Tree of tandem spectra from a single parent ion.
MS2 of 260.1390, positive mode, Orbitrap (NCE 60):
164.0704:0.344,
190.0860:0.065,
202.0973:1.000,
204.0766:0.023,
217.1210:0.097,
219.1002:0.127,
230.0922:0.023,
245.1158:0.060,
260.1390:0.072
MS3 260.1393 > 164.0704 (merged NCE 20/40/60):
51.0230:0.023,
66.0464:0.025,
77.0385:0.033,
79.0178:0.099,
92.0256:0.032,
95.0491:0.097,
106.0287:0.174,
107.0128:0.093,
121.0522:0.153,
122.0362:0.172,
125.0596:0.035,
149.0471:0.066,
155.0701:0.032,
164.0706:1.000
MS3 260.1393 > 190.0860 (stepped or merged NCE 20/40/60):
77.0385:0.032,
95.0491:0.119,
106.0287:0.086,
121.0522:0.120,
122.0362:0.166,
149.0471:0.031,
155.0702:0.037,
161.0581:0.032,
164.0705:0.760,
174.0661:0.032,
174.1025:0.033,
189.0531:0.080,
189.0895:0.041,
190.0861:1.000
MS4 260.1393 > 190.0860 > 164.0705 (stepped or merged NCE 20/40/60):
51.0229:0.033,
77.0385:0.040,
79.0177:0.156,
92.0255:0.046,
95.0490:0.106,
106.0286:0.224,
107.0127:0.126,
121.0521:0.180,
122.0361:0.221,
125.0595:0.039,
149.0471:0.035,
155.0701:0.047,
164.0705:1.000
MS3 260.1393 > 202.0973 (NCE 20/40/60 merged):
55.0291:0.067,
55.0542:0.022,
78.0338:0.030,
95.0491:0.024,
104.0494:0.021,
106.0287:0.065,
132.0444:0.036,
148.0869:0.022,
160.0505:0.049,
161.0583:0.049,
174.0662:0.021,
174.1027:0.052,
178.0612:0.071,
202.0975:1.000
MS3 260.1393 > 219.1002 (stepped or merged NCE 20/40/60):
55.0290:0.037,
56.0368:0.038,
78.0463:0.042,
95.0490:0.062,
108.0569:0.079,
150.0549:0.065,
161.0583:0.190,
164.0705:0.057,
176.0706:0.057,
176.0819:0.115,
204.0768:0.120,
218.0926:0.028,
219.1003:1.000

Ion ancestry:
C14H18N3O2+ -(C3H6O)-> C11H12N3O+
C14H18N3O2+ -(C3H5)-> C11H13N3O2+
{"adduct": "[M+H]+", "formula": "C14H17N3O2", "smiles": "C1CCc2nnc(-c3cc(OC)cc(OC)c3)n2C1"}
